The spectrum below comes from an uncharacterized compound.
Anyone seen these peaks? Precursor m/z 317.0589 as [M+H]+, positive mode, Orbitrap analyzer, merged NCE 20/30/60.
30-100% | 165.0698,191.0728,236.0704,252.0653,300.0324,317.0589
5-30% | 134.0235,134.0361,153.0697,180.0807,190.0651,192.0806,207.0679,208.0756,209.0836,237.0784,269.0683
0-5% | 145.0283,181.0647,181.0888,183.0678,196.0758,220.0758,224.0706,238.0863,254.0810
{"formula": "C15H12N2O4S", "smiles": "NS(=O)(=O)c1ccc(Nc2cc(=O)oc3ccccc23)cc1", "name": "4-[(2-oxochromen-4-yl)amino]benzenesulfonamide"}
